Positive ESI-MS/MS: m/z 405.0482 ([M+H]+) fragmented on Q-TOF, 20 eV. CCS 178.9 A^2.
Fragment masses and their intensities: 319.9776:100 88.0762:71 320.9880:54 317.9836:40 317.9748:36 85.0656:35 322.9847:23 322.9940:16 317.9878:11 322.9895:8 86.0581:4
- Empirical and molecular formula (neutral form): C15H21BrN2O4S
- Candidate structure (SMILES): CC(C)CC(=O)Nc1ccc(Br)cc1S(=O)(=O)N1CCOCC1
- Structure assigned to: N-[4-bromo-2-(morpholine-4-sulfonyl)phenyl]-3-methylbutanamide
